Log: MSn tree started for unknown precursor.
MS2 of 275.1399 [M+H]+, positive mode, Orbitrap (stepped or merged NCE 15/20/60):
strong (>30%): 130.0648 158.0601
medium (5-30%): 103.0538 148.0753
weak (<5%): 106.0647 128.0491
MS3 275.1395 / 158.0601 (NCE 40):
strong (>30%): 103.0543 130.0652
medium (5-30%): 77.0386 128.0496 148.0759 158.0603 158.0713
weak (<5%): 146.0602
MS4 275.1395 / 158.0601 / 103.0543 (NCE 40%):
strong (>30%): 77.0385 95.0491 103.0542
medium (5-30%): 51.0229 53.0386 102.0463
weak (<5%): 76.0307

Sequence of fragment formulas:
C15H19N2O3+, minus C5H11NO2 gives C10H8NO+, minus C2HNO gives C8H7+
formula: C15H18N2O3
smiles: C(=O)(NC(C(=O)O)C(C)C)c1ccc2ccn(C)c2c1
